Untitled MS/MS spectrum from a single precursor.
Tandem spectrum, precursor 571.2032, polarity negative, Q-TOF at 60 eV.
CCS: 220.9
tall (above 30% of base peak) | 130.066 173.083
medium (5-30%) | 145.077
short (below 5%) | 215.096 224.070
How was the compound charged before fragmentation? [2M-H]-
MolecularFormula: C12H13F3N4O
What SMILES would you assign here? c1(C)ccc(Cc2nnn(CC(O)C(F)(F)F)n2)cc1
